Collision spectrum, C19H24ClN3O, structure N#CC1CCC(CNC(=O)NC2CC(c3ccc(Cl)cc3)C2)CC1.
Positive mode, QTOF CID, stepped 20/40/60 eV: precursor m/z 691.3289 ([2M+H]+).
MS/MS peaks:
129.0707 3 C10H9+
130.0777 3 C10H10+
139.0312 2 C8H8Cl+
165.0472 18 C10H10Cl+
182.0736 2 C10H13ClN+
346.1687 100 C19H25ClN3O+
Ion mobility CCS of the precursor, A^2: 279.6
